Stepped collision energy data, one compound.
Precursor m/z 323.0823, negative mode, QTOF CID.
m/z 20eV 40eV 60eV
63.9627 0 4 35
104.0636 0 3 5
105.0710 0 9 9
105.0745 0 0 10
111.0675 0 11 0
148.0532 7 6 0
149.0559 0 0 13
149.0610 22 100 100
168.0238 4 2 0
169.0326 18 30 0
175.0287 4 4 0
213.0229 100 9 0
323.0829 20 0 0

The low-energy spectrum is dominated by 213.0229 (C9H9O4S-), the high-energy spectrum by 149.0610 (C9H9O2-).
- Precursor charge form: [M-H]-
- Top-ranked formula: C13H16N4O4S
- Structure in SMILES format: C(=O)(O)c1cc(S(=O)(=O)Nc2nnn(C)c2C)c(C)cc1C
